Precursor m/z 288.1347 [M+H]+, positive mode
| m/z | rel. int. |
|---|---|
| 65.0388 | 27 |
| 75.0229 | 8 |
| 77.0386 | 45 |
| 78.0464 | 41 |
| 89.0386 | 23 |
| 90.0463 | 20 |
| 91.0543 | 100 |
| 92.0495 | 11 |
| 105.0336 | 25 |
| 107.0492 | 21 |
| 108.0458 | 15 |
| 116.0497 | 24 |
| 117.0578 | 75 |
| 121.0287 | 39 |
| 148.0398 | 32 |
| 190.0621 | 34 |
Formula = C15H17N3O3
Smiles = C1COC(C)(COC(=O)c2ccc(-n3ccnn3)cc2)C1
Name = (2-methyloxolan-2-yl)methyl 4-(1H-1,2,3-triazol-1-yl)benzoate
Instrument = Bruker timsTOF Pro 2
Collision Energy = 60 eV
Ccs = 179.0
